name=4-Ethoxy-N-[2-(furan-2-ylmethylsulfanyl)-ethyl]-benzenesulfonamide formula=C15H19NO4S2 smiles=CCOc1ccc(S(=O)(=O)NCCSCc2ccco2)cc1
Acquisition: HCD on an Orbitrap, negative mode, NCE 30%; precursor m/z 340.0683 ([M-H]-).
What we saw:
+++ (30-100%): [113.0060 [C5H5OS-]]
++ (5-30%): [280.0639 200.0378 [C8H10NO3S-] 85.0111 [C4H5S-]]
